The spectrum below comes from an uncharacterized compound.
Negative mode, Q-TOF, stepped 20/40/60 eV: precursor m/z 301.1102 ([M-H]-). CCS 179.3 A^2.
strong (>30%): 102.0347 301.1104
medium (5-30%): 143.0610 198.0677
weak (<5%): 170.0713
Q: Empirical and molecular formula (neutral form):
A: C18H14N4O
Q: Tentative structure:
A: N#Cc1ccc(C(=O)NCc2ccc(-n3ccnc3)cc2)cc1
